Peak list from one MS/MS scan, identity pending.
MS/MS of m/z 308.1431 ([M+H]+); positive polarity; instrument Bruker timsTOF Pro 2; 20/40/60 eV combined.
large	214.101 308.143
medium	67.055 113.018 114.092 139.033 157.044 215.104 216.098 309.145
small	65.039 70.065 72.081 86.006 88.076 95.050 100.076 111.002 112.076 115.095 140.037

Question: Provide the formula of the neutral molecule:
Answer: C15H21N3O2S
Question: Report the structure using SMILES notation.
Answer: CN1CCOC(CN(C(=O)C2CC=CC2)c2nccs2)C1
